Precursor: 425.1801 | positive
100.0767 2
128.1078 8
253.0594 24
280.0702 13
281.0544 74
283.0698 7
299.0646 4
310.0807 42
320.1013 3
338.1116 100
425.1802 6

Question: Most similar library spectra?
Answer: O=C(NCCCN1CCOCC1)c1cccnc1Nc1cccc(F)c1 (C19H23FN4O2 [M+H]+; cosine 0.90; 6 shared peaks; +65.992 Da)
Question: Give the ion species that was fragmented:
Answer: [M+H]+
Question: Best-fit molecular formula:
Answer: C20H23F3N4O3
Question: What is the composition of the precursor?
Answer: C20H24F3N4O3+
Question: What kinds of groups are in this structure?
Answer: amide; tertiary amine; benzene ring; morpholine; trifluoromethyl
Question: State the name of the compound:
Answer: 6-methyl-N-[3-(morpholin-4-yl)propyl]-4-oxo-1-[2-(trifluoromethyl)phenyl]-1,4-dihydropyridazine-3-carboxamide
Question: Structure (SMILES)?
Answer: Cc1cc(=O)c(C(=O)NCCCN2CCOCC2)nn1-c1ccccc1C(F)(F)F
Question: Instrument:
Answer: Bruker timsTOF Pro 2
Question: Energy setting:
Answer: 40 eV
Question: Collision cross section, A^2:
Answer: 191.2
